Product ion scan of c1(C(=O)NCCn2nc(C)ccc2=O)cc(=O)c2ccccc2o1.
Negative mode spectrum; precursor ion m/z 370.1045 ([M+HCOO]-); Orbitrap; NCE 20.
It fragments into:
m/z 41.998 : 5 CNO-, 44.998 : 84, 109.040 : 22 C5H5N2O-, 145.029 : 80 C9H5O2-, 163.039 : 3, 178.062 : 4 C8H8N3O2-, 189.019 : 4, 324.099 : 100 C17H14N3O4-.
